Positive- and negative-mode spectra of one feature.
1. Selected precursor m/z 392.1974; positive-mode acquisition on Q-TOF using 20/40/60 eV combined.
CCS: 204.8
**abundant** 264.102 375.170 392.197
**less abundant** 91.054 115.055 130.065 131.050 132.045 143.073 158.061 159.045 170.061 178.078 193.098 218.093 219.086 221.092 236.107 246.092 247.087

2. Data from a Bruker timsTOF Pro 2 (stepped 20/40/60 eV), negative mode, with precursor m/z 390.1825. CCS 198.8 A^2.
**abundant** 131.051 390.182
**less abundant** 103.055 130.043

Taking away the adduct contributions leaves 391.1901 from 392.1974 as [M+H]+, 391.1898 from 390.1825 as [M-H]-.
formula: C23H25N3O3
fragments: from the [M+H]+ precursor, 375.170 C23H23N2O3+; 264.102 C17H14NO2+; 236.107 C16H14NO+; 158.061 C10H8NO+; 132.045 C8H6NO+
smiles: NC(=O)C1CCN(Cc2cccc(NC(=O)C3=Cc4ccccc4OC3)c2)CC1
